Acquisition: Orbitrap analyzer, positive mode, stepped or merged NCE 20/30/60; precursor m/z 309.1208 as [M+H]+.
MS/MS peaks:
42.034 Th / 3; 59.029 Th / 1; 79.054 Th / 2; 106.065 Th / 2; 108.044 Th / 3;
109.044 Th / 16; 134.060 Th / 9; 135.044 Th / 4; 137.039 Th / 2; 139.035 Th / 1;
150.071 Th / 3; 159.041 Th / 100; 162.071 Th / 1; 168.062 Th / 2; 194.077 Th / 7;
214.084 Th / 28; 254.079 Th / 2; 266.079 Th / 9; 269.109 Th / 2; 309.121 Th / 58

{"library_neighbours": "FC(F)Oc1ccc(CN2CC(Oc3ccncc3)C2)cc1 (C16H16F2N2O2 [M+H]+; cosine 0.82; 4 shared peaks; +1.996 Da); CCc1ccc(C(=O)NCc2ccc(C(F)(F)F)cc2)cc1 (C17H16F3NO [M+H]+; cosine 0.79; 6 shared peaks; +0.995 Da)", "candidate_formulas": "C16H15F3N2O (-0.4 ppm), C15H26Cl2S (+1.0 ppm), C12H21ClN2O5 (-1.2 ppm), C13H16F4N2O2 (-4.1 ppm); 20 CHNOPSFCl formulas within 5 ppm", "formula": "C16H15F3N2O", "groups": "tertiary amine; benzene ring; pyridine; trifluoromethyl", "smiles": "C1(Oc2ccncc2)CN(Cc2ccccc2C(F)(F)F)C1"}
